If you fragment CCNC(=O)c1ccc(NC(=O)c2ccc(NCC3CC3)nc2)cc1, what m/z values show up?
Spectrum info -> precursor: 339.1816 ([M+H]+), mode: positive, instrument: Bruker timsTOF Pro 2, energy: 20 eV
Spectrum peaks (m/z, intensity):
339.1815; 100 "C19H23N4O2+" | 285.1349; 67 "C15H17N4O2+" | 240.0774; 51 "C13H10N3O2+"
294.1237; 32 "C17H16N3O2+" | 175.0874; 9 "C10H11N2O+" | 121.0404; 8 "C6H5N2O+"
268.1444; 5 "C16H18N3O+" | 120.0448; 5 "C7H6NO+" | 252.0769; 2 "C14H10N3O2+"
214.1002; 2
Ion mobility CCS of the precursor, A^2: 191.7
